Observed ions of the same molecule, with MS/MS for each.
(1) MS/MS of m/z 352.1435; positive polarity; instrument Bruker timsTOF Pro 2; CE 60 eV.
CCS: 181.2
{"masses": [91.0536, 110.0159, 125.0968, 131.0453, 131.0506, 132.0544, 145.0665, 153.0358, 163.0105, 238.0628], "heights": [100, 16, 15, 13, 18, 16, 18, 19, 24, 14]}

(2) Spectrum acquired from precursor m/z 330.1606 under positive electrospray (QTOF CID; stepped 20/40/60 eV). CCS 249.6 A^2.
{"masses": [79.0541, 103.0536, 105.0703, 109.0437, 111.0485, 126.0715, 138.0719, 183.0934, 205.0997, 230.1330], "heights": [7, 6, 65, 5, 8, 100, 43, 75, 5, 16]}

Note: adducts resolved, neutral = 329.1543 from 352.1435 as [M+Na]+, 329.1533 from 330.1606 as [M+H]+.
Provide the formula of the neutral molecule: C18H20FN3O2
Assign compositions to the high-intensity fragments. from the [M+H]+ precursor, 183.0934 C9H12FN2O+; 138.0719 C8H9FN+; 126.0715 C7H9FN+; 111.0485 C6H6FN+; 105.0703 C8H9+
Deduced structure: Cc1ccc(F)cc1NC(=O)CNC(=O)NCc1ccc(C)cc1
What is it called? N-(5-fluoro-2-methylphenyl)-2-({[(4-methylphenyl)methyl]carbamoyl}amino)acetamide
